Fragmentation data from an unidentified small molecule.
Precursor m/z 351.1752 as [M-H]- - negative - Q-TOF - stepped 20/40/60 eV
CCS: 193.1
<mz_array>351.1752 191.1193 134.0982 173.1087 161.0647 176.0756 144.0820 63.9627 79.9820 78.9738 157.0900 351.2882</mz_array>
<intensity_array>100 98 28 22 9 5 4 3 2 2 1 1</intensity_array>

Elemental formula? C18H28N2O3S
Write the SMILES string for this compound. c1(NC(=O)CNS(=O)(=O)CC2CCCCC2)c(C)cc(C)cc1C
